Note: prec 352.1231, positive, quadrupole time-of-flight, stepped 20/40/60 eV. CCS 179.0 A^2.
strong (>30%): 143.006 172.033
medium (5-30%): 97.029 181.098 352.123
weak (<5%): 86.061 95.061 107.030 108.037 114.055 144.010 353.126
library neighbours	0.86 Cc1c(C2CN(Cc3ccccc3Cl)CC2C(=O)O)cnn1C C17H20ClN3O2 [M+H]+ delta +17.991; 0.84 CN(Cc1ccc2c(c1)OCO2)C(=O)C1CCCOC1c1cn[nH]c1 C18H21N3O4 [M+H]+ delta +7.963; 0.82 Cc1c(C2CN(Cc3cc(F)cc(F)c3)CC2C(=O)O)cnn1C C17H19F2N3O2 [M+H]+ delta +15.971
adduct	[M+H]+
neutral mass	351.1150
formula	C17H19ClFN3O2
fragments	181.098 C9H13N2O2+; 172.033 C8H8ClFN+; 143.006 C7H5ClF+; 107.030 C7H4F+
smiles	Fc1c(Cl)cccc1CNCC1CCOC1c1nc(C2CC2)no1
